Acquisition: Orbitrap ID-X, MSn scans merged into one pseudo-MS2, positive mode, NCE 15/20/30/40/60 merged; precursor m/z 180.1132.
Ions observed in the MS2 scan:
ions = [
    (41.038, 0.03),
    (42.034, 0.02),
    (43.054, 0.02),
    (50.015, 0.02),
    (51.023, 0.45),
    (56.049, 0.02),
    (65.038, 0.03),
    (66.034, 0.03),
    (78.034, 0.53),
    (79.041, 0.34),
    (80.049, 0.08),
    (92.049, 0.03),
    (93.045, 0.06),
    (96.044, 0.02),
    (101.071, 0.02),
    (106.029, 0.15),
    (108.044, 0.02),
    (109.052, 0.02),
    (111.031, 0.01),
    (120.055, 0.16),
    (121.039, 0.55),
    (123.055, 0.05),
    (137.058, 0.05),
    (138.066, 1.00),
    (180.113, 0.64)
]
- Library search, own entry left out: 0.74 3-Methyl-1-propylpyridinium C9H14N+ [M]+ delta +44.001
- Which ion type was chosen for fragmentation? [M+H]+
- What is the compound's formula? C9H13N3O
- Losses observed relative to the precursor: C3H6 (propene) to 138.066
- What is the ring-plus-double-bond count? 5
- Identify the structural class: Pyridinecarboxylic acids and derivatives
- What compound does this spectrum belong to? iproniazid
- Annotated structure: CC(C)NNC(=O)c1ccncc1
